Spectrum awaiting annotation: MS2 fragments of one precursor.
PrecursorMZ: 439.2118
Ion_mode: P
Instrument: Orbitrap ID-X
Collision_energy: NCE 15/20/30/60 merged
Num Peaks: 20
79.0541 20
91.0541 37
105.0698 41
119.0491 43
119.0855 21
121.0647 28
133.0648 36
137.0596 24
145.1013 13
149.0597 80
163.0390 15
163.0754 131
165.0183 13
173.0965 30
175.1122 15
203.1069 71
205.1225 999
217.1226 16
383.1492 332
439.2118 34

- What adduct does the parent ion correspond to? [M+H]+
- What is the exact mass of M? 438.2042
- Precursor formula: C26H31O6+
- Key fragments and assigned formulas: 383.1492 C22H23O6+; 205.1225 C13H17O2+; 163.0754 C10H11O2+
- Determine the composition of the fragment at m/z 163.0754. C10H11O2+
- What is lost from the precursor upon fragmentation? C4H8 (butene) to 383.1492
- Notable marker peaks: 91.0541 = benzyl/tropylium
- Formula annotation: C26H30O6
- RDB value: 12
- Can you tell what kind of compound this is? Isoflavonoids / O-methylated isoflavonoids
- Biosynthesis-based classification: Shikimates and Phenylpropanoids > Isoflavonoids
- What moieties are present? ketone; phenol; methoxy; benzene ring; prenyl
- Structure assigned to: Tomentosanol A
- Propose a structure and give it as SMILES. C=CC(C)(C)c1cc(C2COc3cc(O)c(CC=C(C)C)c(O)c3C2=O)c(OC)cc1O
